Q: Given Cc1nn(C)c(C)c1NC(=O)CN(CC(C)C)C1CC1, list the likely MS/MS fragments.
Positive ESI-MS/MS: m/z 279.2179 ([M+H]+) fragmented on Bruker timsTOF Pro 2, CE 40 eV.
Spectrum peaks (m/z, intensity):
Product m/z	INTENSITY	label
166.098	17	C8H12N3O+
152.083	100	C7H10N3O+
138.103	68	C7H12N3+
126.128	77	C8H16N+
126.103	88	C6H12N3+
124.088	26	C6H10N3+
123.092	31	C7H11N2+
111.092	13	C6H11N2+
109.077	49	C6H9N2+
95.061	31	C5H7N2+
84.081	20	C5H10N+
70.066	30	C4H8N+
